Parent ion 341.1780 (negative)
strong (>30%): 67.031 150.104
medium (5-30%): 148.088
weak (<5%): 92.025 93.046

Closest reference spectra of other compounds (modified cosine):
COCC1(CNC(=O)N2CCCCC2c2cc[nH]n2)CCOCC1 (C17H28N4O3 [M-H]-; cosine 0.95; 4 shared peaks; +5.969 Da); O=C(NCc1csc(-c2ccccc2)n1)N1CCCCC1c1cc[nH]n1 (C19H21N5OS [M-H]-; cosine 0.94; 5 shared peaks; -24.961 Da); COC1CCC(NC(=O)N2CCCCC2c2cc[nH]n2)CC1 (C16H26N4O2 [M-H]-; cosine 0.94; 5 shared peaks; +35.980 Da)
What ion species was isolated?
[M-H]-
Candidate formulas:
C19H31FS2 (+0.5 ppm), C12H31N4O3PS (-0.5 ppm), C19H23FN4O (-0.9 ppm); 41 CHNOPSFCl formulas within 10 ppm
What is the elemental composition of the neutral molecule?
C19H23FN4O
Formula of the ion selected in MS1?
C19H22FN4O-
Assign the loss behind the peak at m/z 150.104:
C11H10FNO
Deduced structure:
C1CCCC(c2cc[nH]n2)N1C(=O)NCC1(c2cccc(F)c2)CC1
MS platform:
Bruker timsTOF Pro 2
CE:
60 eV
CCS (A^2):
181.2
